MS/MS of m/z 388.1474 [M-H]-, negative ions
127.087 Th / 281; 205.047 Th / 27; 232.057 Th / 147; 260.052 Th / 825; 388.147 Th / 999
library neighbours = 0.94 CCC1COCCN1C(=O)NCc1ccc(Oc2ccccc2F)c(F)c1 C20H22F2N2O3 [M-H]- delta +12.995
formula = C20H21F2N3O3
fragments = 260.052 C14H8F2NO2-; 127.087 C6H11N2O-
groups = lactam, urea, benzene ring, piperazine, aryl fluoride
smiles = CCN1CCN(C(=O)NCc2ccc(Oc3ccccc3F)c(F)c2)CC1=O
instrument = Bruker timsTOF Pro 2
collision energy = 20 eV
ccs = 199.8
